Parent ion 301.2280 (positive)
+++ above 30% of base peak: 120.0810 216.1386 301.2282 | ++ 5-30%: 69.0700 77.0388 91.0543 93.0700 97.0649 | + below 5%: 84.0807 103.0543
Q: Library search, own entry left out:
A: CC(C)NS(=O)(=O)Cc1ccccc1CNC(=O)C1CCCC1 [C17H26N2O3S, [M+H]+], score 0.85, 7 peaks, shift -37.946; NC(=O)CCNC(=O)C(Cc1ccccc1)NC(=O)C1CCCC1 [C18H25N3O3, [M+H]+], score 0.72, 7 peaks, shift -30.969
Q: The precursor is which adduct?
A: [M+H]+
Q: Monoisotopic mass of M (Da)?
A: 300.2202
Q: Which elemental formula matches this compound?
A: C19H28N2O
Q: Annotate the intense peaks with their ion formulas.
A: 216.1386 C14H18NO+, 120.0810 C8H10N+, 69.0700 C5H9+
Q: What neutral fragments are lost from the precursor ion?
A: C5H11N (piperidine) to 216.1386
Q: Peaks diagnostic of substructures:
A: 91.0543 = benzyl/tropylium; 84.0807 = tetrahydropyridinium (piperidine type); 77.0388 = phenyl
Q: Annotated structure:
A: O=C(NCc1ccc(CN2CCCCC2)cc1)C1CCCC1
Q: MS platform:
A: Bruker timsTOF Pro 2
Q: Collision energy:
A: stepped 20/40/60 eV
Q: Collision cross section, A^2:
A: 184.5
